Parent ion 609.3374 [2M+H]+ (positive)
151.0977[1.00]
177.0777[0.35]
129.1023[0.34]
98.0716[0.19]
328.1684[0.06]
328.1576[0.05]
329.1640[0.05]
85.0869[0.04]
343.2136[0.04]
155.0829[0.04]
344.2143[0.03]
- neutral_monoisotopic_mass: 304.1648
- What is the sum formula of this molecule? C14H20N6O2
- Determine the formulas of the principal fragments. 177.0777 C8H9N4O+; 151.0977 C7H11N4+; 129.1023 C6H13N2O+
- Inferred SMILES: Cc1cc(NC(=O)NCC2CC(=O)N(C)C2)nn1CCC#N
- Instrument: Bruker timsTOF Pro 2
- Collision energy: 60 eV
- CCS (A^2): 243.4
